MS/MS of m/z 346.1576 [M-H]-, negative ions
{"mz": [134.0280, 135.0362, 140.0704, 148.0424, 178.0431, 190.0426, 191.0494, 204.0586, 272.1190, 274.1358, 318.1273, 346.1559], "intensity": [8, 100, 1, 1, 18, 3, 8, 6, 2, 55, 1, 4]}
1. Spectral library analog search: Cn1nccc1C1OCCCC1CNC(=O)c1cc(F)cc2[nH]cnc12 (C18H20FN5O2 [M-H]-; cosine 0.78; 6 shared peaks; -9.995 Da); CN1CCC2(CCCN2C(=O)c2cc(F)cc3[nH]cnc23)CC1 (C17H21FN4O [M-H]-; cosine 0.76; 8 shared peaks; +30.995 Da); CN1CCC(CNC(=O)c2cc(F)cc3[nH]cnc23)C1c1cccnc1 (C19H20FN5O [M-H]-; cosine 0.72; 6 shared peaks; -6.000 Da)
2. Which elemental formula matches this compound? C18H22FN3O3
3. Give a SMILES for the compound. CCOC(=O)C1(C(C)C)CCN(C(=O)c2cc(F)cc3[nH]cnc23)C1
4. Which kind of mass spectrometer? Bruker timsTOF Pro 2
5. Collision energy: 40 eV
6. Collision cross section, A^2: 194.6
